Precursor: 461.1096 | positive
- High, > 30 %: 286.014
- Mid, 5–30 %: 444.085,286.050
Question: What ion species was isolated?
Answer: [M+H]+
Question: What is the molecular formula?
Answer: C18H19F3N4O5S
Question: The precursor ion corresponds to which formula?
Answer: C18H20F3N4O5S+
Question: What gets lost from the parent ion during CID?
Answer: H3N (ammonia) to 444.085
Question: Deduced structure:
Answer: Cc1nc(-c2ccc(OC(F)(F)F)cc2)sc1C(=O)NC(CCCNC(N)=O)C(=O)O
Question: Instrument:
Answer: Orbitrap ID-X
Question: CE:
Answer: 20% (normalized)
